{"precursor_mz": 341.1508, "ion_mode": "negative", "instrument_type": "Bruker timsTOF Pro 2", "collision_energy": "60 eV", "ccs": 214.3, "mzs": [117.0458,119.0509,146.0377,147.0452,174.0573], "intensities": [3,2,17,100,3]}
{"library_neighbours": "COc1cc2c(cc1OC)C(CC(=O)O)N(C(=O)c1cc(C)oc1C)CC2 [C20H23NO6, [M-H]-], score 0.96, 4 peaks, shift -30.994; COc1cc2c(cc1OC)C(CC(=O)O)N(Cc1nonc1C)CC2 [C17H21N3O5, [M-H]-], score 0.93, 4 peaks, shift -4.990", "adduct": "[M-H]-", "candidate_formulas": "C19H22N2O4 (+0.3 ppm), C22H21F3 (-4.3 ppm), C15H28ClFO5 (-8.3 ppm), C12H22ClF3N6 (+10.0 ppm); 58 CHNOPSFCl formulas within 10 ppm", "formula": "C19H22N2O4", "smiles": "COc1cc2c(cc1OC)CCN(C(C(=O)O)c1cccnc1)CC2"}
